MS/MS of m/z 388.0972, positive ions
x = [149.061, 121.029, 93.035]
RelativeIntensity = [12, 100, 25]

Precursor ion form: [M+H]+. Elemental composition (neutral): C18H17N3O5S. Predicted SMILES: CCOc1ccccc1C(=O)Oc1cc(N)n(S(=O)(=O)c2ccccc2)n1. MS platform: Bruker timsTOF Pro 2. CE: 60 eV. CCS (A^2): 191.6.
